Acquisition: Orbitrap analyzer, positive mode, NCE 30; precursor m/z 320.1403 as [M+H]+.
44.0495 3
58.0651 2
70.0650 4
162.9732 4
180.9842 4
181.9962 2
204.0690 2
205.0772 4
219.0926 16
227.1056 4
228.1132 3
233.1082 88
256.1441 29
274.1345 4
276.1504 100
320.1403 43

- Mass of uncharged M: 319.1332
- Chemical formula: C16H18FN3O3
- Main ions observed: 276.1504 C15H19FN3O+, 256.1441 C15H18N3O+, 233.1082 C13H14FN2O+, 219.0926 C12H12FN2O+, 70.0650 C4H8N+
- Identify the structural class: Organoheterocyclic compounds > Quinolines and derivatives > Quinoline carboxylic acids
- Notes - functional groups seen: carboxylic acid, secondary amine, aniline nitrogen, benzene ring, pyridine, piperazine, aryl fluoride
- Report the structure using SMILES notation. CCn1cc(C(=O)O)c(=O)c2cc(F)c(N3CCNCC3)cc21
- Name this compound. norfloxacin
